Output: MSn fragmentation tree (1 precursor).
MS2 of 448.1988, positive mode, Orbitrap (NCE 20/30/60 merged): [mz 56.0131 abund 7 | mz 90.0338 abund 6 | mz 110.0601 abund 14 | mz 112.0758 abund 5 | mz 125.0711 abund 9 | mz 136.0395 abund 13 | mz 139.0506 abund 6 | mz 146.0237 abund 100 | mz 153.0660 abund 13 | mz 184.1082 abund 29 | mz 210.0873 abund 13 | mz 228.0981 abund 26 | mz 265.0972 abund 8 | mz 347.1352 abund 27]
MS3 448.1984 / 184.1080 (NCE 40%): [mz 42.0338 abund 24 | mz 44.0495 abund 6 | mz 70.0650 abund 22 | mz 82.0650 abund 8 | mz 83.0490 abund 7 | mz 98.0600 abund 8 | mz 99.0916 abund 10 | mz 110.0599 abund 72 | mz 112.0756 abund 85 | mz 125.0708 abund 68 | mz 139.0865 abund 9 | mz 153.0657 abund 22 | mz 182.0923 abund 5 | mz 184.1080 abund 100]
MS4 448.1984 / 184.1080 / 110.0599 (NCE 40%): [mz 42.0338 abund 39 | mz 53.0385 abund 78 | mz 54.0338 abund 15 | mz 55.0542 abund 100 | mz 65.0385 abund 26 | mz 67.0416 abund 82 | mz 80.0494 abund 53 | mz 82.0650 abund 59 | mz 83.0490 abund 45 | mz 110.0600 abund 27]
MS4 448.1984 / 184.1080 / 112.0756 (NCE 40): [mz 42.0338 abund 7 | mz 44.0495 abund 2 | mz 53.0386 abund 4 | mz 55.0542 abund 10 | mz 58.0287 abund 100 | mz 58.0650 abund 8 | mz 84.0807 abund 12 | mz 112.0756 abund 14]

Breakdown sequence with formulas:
C24H26N5O4+, minus C16H12N2O2 gives C8H14N3O2+, minus C2H6N2O gives C6H8NO+
C24H26N5O4+, minus C16H12N2O2 gives C8H14N3O2+, minus C2H4N2O gives C6H10NO+
Question: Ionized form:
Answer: [M+H]+
Question: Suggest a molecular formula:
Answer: C24H25N5O4
Question: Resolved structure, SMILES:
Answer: CN1C(=O)NC2(CCN(C(=O)Nc3cccc(C(=O)N4CCc5ccccc54)c3)CC2)C1=O
